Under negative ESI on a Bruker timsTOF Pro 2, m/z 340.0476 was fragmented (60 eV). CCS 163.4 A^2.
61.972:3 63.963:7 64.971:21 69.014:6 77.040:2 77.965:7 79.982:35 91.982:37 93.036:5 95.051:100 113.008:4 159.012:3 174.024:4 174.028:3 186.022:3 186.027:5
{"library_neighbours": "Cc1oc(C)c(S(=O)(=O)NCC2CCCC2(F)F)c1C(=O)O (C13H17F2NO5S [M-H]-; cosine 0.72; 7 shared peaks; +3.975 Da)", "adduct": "[M-H]-", "candidate_formulas": "C12H14F3NO5S (+1.2 ppm), C10H17ClN3O6P (+1.5 ppm), C16H6F3N5O (+7.1 ppm), C11H20NO5PS2 (+8.3 ppm), C10H13F6NO3S (+8.3 ppm); 96 CHNOPSFCl formulas within 10 ppm", "formula": "C12H14F3NO5S", "fragments": "91.982 CH2NO2S-, 79.982 H2NO2S-, 77.965 NO2S-, 64.971 HO2S-, 63.963 O2S-", "groups": "carboxylic acid, sulfonamide, pyrrolidine, furan, trifluoromethyl", "smiles": "C1C(C(F)(F)F)C(C(=O)O)CN1S(=O)(=O)c1cc(C)oc1C", "name": "(3S,4S)-1-[(2,5-dimethylfuran-3-yl)sulfonyl]-4-(trifluoromethyl)pyrrolidine-3-carboxylic acid"}
